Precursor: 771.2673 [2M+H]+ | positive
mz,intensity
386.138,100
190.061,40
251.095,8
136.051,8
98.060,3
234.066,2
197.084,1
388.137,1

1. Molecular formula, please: C19H20ClN5O2
2. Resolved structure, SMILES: O=C(CCn1nc2ccccn2c1=O)N1CCNCC1c1cccc(Cl)c1
3. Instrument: Bruker timsTOF Pro 2
4. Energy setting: stepped 20/40/60 eV
5. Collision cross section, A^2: 262.9
